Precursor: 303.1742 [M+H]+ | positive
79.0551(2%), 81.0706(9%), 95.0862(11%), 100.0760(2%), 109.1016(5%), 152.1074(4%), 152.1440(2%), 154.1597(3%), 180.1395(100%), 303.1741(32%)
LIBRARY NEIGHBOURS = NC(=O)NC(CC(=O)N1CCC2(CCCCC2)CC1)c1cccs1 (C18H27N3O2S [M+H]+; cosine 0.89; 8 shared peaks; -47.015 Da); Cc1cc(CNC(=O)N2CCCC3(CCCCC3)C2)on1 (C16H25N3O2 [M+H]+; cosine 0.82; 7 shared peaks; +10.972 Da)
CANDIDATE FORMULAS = C22H22O (-0.5 ppm), C14H26N2O3S (+1.7 ppm), C9H21F3N6O2 (-2.9 ppm), C15H19FN6 (+4.6 ppm); 19 CHNOPSFCl formulas within 10 ppm
FORMULA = C14H26N2O3S
SMILES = CS(=O)(=O)CCNC(=O)N1CCC2(CCCCC2)CC1
NAME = N-(2-methanesulfonylethyl)-3-azaspiro[5.5]undecane-3-carboxamide
INSTRUMENT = Bruker timsTOF Pro 2
COLLISION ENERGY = 20/40/60 eV combined
CCS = 171.3
